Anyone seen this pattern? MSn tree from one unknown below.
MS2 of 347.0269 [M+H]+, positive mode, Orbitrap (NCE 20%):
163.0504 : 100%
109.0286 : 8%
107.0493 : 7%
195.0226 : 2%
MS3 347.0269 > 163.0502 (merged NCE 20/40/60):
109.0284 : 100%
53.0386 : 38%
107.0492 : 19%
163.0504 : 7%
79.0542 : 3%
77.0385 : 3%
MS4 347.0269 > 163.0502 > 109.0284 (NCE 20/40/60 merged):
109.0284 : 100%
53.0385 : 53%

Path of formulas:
C14H11N4O3S2+ -(C6H4N2OS2)-> C8H7N2O2+ -(C2H2N2)-> C6H5O2+
1. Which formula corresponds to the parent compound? C14H10N4O3S2
2. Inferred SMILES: Cc1ccc(-c2nnc(CSc3nnc(-c4cccs4)o3)o2)o1
